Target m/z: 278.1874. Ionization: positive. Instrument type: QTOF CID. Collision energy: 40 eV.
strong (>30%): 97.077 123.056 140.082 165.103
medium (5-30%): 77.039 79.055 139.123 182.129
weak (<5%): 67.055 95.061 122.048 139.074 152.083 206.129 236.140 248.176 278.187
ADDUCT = [M+H]+
NEUTRAL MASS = 277.1790
FORMULA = C15H23N3O2
SMILES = CCCn1nc(C)c(C(=O)NC2C=CC(CO)C2)c1C
